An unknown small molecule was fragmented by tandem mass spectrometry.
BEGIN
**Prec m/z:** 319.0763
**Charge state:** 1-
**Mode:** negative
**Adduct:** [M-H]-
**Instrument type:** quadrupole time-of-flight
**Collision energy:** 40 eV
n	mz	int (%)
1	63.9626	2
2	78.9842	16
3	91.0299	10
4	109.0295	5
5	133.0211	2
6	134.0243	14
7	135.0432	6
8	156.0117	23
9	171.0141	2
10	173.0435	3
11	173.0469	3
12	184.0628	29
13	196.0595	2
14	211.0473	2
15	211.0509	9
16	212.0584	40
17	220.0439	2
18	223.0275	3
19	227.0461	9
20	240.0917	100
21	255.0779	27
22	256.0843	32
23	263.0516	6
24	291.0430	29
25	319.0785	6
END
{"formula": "C15H16N2O4S", "smiles": "CS(=O)(=O)c1ccc(NCc2ccc3c(c2)OCCO3)cn1"}
